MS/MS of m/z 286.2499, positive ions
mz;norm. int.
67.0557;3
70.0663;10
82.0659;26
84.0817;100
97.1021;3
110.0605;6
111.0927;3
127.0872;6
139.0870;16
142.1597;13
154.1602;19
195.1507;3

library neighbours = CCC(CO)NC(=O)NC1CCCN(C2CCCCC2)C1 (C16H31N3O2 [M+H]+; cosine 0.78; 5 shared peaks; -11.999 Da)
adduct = [M+H]+
neutral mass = 285.2416
formula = C15H31N3O2
fragments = 154.1602 C10H20N+; 142.1597 C9H20N+; 139.0870 C7H11N2O+; 127.0872 C6H11N2O+; 110.0605 C6H8NO+; 84.0817 C5H10N+; 82.0659 C5H8N+; 70.0663 C4H8N+
diagnostic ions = 84.0817 = tetrahydropyridinium (piperidine type)
smiles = CCNC(=O)N1CCC(NCC(C)(O)C(C)CC)CC1
instrument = Bruker timsTOF Pro 2
collision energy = 40 eV
ccs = 170.5
